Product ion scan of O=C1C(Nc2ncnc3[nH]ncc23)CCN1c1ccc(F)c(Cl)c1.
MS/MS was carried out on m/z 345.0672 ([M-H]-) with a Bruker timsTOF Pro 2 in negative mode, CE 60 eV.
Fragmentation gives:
dominant, >30%: [92.026; 105.034; 133.052 [C6H5N4-]; 160.063 [C7H6N5-]]
intermediate, 5-30%: [65.015; 90.009; 90.011; 91.030; 107.036; 119.037; 134.036]
minor, <5%: [106.041; 118.029 [C7H4NO-]; 131.049; 133.015; 134.044; 144.034; 158.049]
Collision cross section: 181.3
